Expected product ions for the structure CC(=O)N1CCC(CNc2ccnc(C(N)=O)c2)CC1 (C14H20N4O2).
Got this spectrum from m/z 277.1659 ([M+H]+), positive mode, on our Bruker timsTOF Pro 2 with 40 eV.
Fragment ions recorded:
s (over 30%): m/z 96.081 [C6H10N+],98.097 [C6H12N+],232.146 [C13H18N3O+]
m (5 to 30%): m/z 79.054 [C6H7+],82.066 [C5H8N+],94.066 [C6H8N+],122.061 [C7H8NO+],122.097 [C8H12N+],123.056 [C6H7N2O+],137.072 [C7H9N2O+],139.087 [C7H11N2O+],161.072 [C9H9N2O+],175.087 [C10H11N2O+],189.103 [C11H13N2O+],189.139,191.118 [C11H15N2O+],203.118 [C12H15N2O+],277.167 [C14H21N4O2+]
w (up to 5%): m/z 149.072 [C8H9N2O+],151.087
CCS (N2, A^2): 161.6
